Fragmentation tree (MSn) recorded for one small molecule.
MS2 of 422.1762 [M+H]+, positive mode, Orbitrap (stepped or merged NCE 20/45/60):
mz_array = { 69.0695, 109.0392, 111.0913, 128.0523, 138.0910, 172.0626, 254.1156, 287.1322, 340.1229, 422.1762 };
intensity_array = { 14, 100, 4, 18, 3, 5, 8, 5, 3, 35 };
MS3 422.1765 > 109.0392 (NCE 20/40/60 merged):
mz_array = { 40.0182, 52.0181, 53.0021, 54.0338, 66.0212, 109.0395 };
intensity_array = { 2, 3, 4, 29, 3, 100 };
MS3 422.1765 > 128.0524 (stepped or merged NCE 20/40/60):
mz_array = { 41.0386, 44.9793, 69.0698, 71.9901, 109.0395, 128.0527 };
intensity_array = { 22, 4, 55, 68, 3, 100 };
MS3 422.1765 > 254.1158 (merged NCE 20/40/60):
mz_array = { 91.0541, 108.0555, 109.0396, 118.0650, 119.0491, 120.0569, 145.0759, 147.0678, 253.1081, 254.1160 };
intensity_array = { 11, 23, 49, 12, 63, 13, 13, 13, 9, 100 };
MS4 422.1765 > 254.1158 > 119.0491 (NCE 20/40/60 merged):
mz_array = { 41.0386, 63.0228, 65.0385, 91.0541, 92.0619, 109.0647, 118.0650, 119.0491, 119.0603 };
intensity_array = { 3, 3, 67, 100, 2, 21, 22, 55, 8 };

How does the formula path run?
C21H24N7OS+ -(C16H19N5S)-> C5H5N2O+
- So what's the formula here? C21H23N7OS
- SMILES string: O=C(Nc1c(-c2cccc(C)c2)nc2sc(N3CCCCC3)nn12)c1ccnn1C
